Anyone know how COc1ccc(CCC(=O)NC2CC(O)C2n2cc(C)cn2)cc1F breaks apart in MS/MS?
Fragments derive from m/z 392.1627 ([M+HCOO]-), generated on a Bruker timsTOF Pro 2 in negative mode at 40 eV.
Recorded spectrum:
picco 328.1446 int. 1.00 (C18H19FN3O2-),
picco 181.0544 int. 0.83 (C9H8FNO2-),
picco 137.0410 int. 0.72 (C8H6FO-),
picco 196.0766 int. 0.67,
picco 148.0885 int. 0.62 (C8H10N3-),
picco 81.0461 int. 0.43 (C4H5N2-),
picco 246.0917 int. 0.37,
picco 149.0696 int. 0.32
CCS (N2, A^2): 189.8
